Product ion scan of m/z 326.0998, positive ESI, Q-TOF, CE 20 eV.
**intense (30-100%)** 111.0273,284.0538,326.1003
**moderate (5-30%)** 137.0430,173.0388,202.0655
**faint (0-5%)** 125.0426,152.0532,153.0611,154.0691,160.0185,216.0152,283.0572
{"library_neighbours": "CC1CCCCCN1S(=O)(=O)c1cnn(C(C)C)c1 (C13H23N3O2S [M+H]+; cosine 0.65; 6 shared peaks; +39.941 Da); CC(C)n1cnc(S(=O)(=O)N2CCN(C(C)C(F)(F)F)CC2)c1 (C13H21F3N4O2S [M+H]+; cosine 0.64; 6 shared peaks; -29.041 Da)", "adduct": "[M+H]+", "neutral_mass": "325.0919", "formula": "C14H19N3O2S2", "smiles": "CC1c2ccsc2CCN1S(=O)(=O)c1cnn(C(C)C)c1"}
